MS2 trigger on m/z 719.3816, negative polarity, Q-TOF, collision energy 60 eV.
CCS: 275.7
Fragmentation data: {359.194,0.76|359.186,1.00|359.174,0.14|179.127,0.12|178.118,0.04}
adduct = [2M-H]-
formula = C22H24N4O
fragments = 359.186 C22H23N4O-
